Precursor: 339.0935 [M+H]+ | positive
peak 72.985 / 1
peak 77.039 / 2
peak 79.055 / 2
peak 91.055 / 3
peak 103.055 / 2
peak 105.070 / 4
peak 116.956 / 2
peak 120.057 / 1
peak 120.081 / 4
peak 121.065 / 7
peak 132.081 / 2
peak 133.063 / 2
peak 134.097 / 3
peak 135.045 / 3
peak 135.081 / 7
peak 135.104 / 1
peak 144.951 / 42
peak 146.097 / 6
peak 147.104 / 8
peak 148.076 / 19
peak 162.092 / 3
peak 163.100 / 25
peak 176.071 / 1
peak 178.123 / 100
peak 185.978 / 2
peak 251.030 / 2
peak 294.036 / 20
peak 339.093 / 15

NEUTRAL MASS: 338.0856
FORMULA: C16H19ClN2O2S
FRAGMENTS: 294.036 C14H13ClNO2S+, 178.123 C11H16NO+, 144.951 C5H2ClOS+
NEUTRAL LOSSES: C2H7N (dimethylamine or ethylamine) to 294.036
GROUPS: amide, methoxy, tertiary amine, benzene ring, thiophene, aryl chloride
SMILES: C(C(NC(=O)c1sccc1Cl)c1ccc(OC)cc1)N(C)C
INSTRUMENT: Bruker timsTOF Pro 2
COLLISION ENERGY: stepped 20/40/60 eV
CCS: 179.8
